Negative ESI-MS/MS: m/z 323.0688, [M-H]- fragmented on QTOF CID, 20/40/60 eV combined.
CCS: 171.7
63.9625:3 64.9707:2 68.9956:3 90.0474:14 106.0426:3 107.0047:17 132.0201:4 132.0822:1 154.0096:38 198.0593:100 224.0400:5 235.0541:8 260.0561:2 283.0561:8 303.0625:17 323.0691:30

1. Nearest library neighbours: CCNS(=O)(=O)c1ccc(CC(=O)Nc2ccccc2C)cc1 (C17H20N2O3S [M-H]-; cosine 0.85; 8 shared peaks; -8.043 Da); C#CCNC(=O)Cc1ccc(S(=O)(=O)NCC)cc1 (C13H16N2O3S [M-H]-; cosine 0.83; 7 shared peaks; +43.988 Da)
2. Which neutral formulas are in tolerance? C12H15F3N2O3S (+1.6 ppm), C9H16F4N2O4S (-1.9 ppm), C9H16N4O7S (+6.5 ppm); 87 CHNOPSFCl formulas within 10 ppm
3. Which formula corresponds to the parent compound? C12H15F3N2O3S
4. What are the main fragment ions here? 303.0625 C12H13F2N2O3S-; 283.0561 C12H12FN2O3S-; 235.0541 C11H11N2O2S-; 224.0400 C10H10NO3S-; 198.0593 C9H12NO2S-; 90.0474 C7H6-; 63.9625 O2S-
5. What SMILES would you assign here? CCNS(=O)(=O)c1ccc(CC(=O)NCC(F)(F)F)cc1
